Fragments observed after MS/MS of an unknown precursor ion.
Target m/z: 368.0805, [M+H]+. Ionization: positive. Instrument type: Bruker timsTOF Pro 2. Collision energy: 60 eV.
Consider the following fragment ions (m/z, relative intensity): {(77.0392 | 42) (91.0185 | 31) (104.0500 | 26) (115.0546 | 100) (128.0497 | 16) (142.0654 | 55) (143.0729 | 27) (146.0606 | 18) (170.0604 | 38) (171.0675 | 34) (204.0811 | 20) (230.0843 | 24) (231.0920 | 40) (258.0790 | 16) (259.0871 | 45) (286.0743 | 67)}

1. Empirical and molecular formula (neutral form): C19H14ClN3O3
2. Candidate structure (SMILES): NC(=O)c1ccc(Cl)c(NC(=O)c2ccnc(Oc3ccccc3)c2)c1
